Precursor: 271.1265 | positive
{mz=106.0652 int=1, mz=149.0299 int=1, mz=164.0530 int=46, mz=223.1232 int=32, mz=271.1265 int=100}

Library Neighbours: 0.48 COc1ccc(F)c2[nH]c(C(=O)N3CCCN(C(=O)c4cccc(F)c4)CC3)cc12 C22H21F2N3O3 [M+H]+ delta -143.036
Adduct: [M+H]+
Formula: C16H18N2S
Fragments: 223.1232 C15H15N2+, 164.0530 C9H10NS+
Smiles: CSC(=Nc1ccc(C)cc1)Nc1ccc(C)cc1
Instrument: Orbitrap ID-X
Collision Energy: NCE 20%
